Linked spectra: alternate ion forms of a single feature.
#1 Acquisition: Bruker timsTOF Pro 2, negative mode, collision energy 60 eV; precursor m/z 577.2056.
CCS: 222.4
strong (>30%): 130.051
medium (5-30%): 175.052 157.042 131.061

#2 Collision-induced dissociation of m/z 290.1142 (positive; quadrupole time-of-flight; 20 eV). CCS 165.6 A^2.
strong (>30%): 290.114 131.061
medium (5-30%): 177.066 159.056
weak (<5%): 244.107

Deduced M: 289.1064 from 577.2056 as [2M-H]-; 289.1069 from 290.1142 as [M+H]+.
Question: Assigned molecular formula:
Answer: C14H15N3O4
Question: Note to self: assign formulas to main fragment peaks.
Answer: from the [2M-H]- precursor, 157.042 C9H5N2O-; 131.061 C8H7N2-; 130.051 C5H8NO3-
Question: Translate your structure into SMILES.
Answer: O=C(O)C1COCCN1C(=O)Cc1cnn2ccccc12
